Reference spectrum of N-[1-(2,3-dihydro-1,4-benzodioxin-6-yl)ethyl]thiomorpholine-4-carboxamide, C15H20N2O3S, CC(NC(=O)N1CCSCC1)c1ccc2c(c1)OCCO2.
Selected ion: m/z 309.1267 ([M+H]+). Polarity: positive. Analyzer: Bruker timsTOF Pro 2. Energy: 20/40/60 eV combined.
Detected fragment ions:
mz,intensity,formula
91.0543,24,C7H7+
104.0528,8,C4H10NS+
107.0492,4,C7H7O+
117.0697,2,C9H9+
119.0494,7,C8H7O+
130.0326,12,C5H8NOS+
147.0589,2,C5H11N2OS+
163.0759,100,C10H11O2+
173.0750,7,C7H13N2OS+
Collision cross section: 173.5
